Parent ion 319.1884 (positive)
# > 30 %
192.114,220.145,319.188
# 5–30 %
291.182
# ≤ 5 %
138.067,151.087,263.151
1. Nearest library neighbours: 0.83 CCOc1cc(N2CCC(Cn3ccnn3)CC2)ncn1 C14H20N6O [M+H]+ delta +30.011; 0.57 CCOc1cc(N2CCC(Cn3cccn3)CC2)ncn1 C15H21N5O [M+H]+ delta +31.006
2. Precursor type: [M+H]+
3. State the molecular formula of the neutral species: C15H22N6O2
4. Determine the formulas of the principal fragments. 220.145 C12H18N3O+, 192.114 C10H14N3O+
5. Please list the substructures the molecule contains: alcohol; piperidine; pyrimidine
6. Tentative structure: CCOc1cc(N2CCCC(n3cc(CO)nn3)C2)nc(C)n1
7. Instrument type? Bruker timsTOF Pro 2
8. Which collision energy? 20 eV
9. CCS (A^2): 171.9
